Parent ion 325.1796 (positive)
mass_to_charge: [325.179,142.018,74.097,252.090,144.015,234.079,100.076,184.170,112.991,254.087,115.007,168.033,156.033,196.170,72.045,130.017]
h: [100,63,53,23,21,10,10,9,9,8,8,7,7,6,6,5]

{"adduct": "[M+H]+", "formula": "C16H25ClN4O", "precursor_ion": "C16H26ClN4O+", "neutral_losses": "C4H11N (diethylamine) to 252.090", "smiles": "CCN(CC)C(=O)CCC1CCN(c2ncc(Cl)cn2)CC1", "instrument": "Bruker timsTOF Pro 2", "collision_energy": "20/40/60 eV combined", "ccs": "174.5"}
